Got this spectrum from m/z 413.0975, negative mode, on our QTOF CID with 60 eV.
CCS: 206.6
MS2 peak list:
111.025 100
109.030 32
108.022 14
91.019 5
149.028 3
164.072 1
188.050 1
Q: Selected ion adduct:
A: [M-H]-
Q: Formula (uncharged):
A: C21H19FN2O4S
Q: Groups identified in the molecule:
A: amide; benzene ring; thiazole; aryl fluoride
Q: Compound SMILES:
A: O=C(Cc1csc(COc2ccc(F)cc2)n1)NCC1COc2ccccc2O1
